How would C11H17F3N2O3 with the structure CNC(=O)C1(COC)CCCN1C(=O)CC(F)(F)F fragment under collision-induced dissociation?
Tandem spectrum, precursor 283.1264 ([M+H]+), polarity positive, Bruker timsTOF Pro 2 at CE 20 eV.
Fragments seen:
114.092	23	C6H12NO+
210.075	5	C8H11F3NO2+
224.090	100	C9H13F3NO2+
251.101	36	C10H14F3N2O2+
252.094	6
